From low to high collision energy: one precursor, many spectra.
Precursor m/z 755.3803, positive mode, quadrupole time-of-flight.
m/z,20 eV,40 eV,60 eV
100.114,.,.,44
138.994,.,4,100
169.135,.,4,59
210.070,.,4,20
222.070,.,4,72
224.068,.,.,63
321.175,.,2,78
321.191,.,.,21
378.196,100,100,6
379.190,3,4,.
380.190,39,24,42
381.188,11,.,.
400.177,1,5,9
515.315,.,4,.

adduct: [2M+H]+
fragments: 222.070 C12H13ClNO+; 169.135 C9H17N2O+; 138.994 C7H4ClO+; 100.114 C6H14N+
formula: C20H28ClN3O2
smiles: CCC1(CC)CNC(=O)C1NC1CCN(C(=O)c2ccccc2Cl)CC1
